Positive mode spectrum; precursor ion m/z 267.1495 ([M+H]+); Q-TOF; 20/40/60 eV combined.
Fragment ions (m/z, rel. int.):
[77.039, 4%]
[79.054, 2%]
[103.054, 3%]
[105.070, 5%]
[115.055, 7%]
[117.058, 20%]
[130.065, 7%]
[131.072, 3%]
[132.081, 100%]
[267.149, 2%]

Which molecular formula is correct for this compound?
C17H18N2O
Substructures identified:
amide; aniline nitrogen; benzene ring
SMILES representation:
Cc1ccc(NC(=O)CN2CCc3ccccc32)cc1
